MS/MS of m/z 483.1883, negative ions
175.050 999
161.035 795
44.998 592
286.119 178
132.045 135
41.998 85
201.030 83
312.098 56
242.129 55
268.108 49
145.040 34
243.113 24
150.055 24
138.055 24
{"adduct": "[M+HCOO]-", "formula": "C23H26N4O5", "precursor_ion": "C24H27N4O7-", "fragments": "312.098 C16H14N3O4-; 286.119 C15H16N3O3-; 268.108 C15H14N3O2-; 242.129 C14H16N3O-; 41.998 CNO-", "diagnostic_ions": "41.998 = cyanate", "rdbe": "13", "smiles": "O=C(CCn1c(=O)c2ccccc2n(CC(=O)NC2CCCC2)c1=O)NCc1ccco1", "instrument": "Orbitrap ID-X", "collision_energy": "60% (normalized)"}
